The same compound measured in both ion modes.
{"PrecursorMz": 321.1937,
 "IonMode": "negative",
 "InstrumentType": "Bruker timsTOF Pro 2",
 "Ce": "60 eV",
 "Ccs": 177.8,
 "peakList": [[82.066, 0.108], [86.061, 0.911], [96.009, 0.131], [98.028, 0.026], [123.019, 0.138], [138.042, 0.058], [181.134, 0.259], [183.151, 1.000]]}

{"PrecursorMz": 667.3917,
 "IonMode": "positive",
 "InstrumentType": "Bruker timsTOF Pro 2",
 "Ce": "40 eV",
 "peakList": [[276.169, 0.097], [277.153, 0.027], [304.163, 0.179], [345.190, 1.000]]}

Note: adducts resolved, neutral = 322.2010 from 321.1937 as [M-H]-, 322.2012 from 667.3917 as [2M+Na]+.
Formula	C16H26N4O3
Fragments	from the [2M+Na]+ precursor, 345.190 C16H26N4NaO3+
Smiles	Cc1onc(C)c1NC(=O)N1CCCC(CNC(=O)C(C)C)C1
